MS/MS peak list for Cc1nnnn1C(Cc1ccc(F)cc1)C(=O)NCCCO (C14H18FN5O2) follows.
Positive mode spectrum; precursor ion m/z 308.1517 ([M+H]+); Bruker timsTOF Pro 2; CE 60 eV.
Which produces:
(85.0519 34)
(101.0378 25)
(102.0480 39)
(103.0545 100)
(119.0341 24)
(133.0463 39)
(148.0564 25)
(150.0696 31)
